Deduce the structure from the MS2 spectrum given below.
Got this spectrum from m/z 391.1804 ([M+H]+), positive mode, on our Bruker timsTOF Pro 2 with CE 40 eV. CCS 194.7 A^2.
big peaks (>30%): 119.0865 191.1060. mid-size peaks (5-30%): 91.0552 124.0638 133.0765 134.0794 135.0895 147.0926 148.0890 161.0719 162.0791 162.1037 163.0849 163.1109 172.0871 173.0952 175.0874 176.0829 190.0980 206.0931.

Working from [M+H]+: M = 391.1804 - 1.0073 = 390.1731 Da.
Accurate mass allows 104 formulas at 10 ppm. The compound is C19H26N4O3S (+1.4 ppm, 9 rings plus double bonds).
Product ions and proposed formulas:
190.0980 C10H12N3O+, loss of C9H15NO2S
176.0829 C9H10N3O+, loss of C10H17NO2S
147.0926 C9H11N2+, loss of C10H16N2O3S
133.0765 C8H9N2+, loss of C11H18N2O3S
119.0865 C9H11+, loss of C10H16N4O3S
The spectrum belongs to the C19H26N4O3S compound CC(C)c1cccc(S(=O)(=O)N2CCCC(c3nn(C)cc3C(N)=O)C2)c1.
